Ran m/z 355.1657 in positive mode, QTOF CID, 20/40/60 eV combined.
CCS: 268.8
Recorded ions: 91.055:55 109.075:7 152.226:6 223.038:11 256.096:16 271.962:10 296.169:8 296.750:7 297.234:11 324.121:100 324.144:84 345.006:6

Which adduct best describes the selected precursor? [M+H]+. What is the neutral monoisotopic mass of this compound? 354.1580. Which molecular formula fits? C20H22N2O4. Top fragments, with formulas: 91.055 C7H7+. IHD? 11. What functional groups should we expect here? amide; methoxy; benzene ring; furan. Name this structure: 2,5-dicyclopropyl-N-[4-methoxy-2-(methylcarbamoyl)phenyl]furan-3-carboxamide. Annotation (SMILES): CNC(=O)c1cc(OC)ccc1NC(=O)c1cc(C2CC2)oc1C1CC1.
